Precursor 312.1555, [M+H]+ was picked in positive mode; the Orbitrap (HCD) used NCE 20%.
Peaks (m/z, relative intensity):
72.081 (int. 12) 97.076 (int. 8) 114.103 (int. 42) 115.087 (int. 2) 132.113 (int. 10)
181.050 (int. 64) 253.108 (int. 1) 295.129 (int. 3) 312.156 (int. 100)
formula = C14H21N3O5
class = Benzenoids > Benzene and substituted derivatives > Benzoic acids and derivatives
np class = Shikimates and Phenylpropanoids / Phenolic acids (C6-C1)
groups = ester; phenol; methoxy; guanidine; benzene ring
smiles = COc1cc(C(=O)OCCCCN=C(N)N)cc(OC)c1O
name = Leonurine
